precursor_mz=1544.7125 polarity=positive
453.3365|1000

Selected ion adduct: [M+NH4]+. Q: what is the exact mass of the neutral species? 1526.6777. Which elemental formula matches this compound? C70H110O36. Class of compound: Lipids and lipid-like molecules > Prenol lipids > Terpene glycosides. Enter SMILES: CC1OC(OC2C(O)C(OC(=O)C34CCC(C)(C)CC3C3=CCC5C6(C)CCC(OC7OC(C(=O)O)C(O)C(OC8OCC(O)C(O)C8O)C7OC7OC(CO)C(O)C(O)C7O)C(C)(C=O)C6CCC5(C)C3(C)CC4O)OC(C)C2OC2OC(C)C(OC3OCC(O)C(O)C3O)C(O)C2O)C(O)C(O)C1O. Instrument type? Orbitrap ID-X. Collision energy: NCE 15/20/60 merged.
